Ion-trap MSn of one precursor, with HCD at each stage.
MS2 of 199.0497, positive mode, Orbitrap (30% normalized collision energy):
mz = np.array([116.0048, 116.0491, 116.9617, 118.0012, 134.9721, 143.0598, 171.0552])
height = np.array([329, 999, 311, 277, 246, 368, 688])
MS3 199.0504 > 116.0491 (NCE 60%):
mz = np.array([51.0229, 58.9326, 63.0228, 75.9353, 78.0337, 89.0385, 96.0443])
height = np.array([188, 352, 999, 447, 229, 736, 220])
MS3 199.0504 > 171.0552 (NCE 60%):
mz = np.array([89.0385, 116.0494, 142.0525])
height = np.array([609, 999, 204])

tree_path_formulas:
C11H7N2O2+ -(CO)-> C10H7N2O+
Question: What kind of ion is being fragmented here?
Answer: [M+H-H2O]+
Question: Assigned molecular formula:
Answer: C11H8N2O3
Question: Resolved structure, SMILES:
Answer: c1ccnc(-c2ccc(C(=O)O)c(=O)[nH]2)c1
